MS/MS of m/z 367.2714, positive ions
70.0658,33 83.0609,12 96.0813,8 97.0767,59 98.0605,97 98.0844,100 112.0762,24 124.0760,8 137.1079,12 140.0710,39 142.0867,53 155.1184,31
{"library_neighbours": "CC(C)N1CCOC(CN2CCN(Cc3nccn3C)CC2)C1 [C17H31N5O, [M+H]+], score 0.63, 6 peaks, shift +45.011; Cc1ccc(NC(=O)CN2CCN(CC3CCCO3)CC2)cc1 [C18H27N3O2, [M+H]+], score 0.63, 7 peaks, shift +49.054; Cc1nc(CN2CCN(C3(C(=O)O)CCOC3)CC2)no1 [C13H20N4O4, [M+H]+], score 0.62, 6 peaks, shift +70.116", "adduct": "[M+H]+", "formula": "C19H34N4O3", "fragments": "155.1184 C8H15N2O+, 142.0867 C7H12NO2+, 140.0710 C7H10NO2+, 112.0762 C6H10NO+, 98.0844 C5H10N2+, 98.0605 C5H8NO+, 97.0767 C5H9N2+, 70.0658 C4H8N+", "smiles": "N1(C(=O)CN2CCN(CC(O)CN3CCCC3=O)CC2)CCCCCC1", "instrument": "Bruker timsTOF Pro 2", "collision_energy": "60 eV", "ccs": "195.1"}
